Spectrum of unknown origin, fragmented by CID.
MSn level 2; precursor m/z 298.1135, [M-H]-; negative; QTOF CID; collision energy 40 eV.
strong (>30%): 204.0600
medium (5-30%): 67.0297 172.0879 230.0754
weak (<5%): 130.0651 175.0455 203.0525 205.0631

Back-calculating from [M-H]-, 298.1135 + 1.0073 yields a neutral mass of 299.1208 Da.
Only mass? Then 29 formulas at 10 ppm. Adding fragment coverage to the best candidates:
C15H17N5S +1.0 ppm, 100%
C7H16ClF2N9 +7.5 ppm, 100%
C15H14FN5O +8.5 ppm, 100%
Tied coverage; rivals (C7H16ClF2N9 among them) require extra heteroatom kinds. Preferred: C15H17N5S, +1.0 ppm, RDBE 10.
How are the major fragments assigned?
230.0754 C12H12N3S-, loss of C3H4N2
204.0600 C10H10N3S-, loss of C5H6N2
172.0879 C10H10N3-, loss of C5H6N2S
67.0297 C3H3N2-, loss of C12H13N3S
Observed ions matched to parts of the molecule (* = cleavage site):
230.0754 *CCSc1nnc(-c2ccc(CC)cc2)[nH]1
204.0600 *Sc1nnc(-c2ccc(CC)cc2)[nH]1
172.0879 *c1nnc(-c2ccc(CC)cc2)[nH]1
67.0297 *n1cccn1
Assigned: 3-(4-ethylphenyl)-5-{[2-(1H-pyrazol-1-yl)ethyl]sulfanyl}-4H-1,2,4-triazole / C15H17N5S / CCc1ccc(-c2nnc(SCCn3cccn3)[nH]2)cc1
